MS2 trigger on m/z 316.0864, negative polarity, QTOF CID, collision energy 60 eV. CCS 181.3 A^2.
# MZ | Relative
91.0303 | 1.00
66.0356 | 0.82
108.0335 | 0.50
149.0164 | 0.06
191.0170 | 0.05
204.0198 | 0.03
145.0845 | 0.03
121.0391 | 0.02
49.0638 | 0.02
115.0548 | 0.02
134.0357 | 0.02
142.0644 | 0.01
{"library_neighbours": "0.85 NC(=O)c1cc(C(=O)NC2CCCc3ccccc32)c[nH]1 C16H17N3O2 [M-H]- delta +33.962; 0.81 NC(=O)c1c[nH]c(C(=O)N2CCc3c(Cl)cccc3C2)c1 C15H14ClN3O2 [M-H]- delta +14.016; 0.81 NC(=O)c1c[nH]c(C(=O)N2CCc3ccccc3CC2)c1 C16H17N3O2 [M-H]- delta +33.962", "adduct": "[M-H]-", "formula": "C16H16ClN3O2", "precursor_ion": "C16H15ClN3O2-", "fragments": "149.0164 C9H6Cl-; 91.0303 C5H3N2-; 66.0356 C4H4N-", "rdbe": "10", "groups": "amide, benzene ring, aryl chloride", "smiles": "NC(=O)c1c[nH]c(C(=O)NCC2(c3cccc(Cl)c3)CC2)c1"}
